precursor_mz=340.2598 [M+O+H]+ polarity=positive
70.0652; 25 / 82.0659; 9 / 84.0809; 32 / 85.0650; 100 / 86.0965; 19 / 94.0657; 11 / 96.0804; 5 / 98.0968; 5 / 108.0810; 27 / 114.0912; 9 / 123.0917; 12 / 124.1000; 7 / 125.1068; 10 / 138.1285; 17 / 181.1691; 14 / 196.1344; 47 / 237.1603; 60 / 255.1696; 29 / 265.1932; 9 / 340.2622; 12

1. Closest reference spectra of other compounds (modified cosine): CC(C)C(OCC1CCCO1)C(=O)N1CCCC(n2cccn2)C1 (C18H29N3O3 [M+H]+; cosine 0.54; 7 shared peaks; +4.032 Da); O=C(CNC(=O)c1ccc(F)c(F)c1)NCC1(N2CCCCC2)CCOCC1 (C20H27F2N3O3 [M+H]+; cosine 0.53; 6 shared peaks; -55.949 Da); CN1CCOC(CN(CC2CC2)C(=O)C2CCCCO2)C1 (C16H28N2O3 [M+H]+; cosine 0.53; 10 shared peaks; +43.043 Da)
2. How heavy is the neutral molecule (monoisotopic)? 323.2573
3. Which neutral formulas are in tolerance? C18H33N3O2 (+1.0 ppm), C11H33N9S (-1.1 ppm), C15H34FN3O3 (-2.5 ppm), C13H34ClN7 (+3.7 ppm), C16H32F3N3 (+8.6 ppm); 7 CHNOPSFCl formulas within 10 ppm
4. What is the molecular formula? C18H33N3O2
5. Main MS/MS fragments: 237.1603 C13H21N2O2+, 196.1344 C11H18NO2+, 138.1285 C9H16N+, 108.0810 C7H10N+, 86.0965 C5H12N+, 85.0650 C5H9O+, 84.0809 C5H10N+, 70.0652 C4H8N+
6. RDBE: 4
7. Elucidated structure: CC1CCOC1C(=O)NCC1(N2CCCCC2)CCN(C)CC1
8. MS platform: Bruker timsTOF Pro 2
9. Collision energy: 40 eV
10. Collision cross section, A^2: 183.6
